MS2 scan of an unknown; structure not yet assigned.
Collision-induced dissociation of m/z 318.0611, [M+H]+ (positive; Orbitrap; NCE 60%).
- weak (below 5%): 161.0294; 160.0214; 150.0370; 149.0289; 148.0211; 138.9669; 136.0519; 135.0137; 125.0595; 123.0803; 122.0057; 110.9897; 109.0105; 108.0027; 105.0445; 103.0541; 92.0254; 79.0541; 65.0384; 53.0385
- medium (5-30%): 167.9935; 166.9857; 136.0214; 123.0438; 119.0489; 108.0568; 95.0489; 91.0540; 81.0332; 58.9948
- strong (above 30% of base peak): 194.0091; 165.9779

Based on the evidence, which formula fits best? C16H15NO2S2. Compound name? 2-{[2-(4-methoxyphenoxy)ethyl]sulfanyl}-1,3-benzothiazole. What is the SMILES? COc1ccc(OCCSc2nc3ccccc3s2)cc1.
